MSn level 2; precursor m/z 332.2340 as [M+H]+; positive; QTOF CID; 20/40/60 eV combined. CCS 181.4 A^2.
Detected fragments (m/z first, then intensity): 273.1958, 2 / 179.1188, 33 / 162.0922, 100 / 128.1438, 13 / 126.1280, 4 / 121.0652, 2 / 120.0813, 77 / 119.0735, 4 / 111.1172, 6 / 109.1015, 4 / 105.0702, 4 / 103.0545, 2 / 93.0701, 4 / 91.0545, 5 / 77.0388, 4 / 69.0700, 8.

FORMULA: C19H29N3O2
SMILES: CC(=O)NCc1cccc(CNC(=O)NCC2CCC(C)CC2)c1
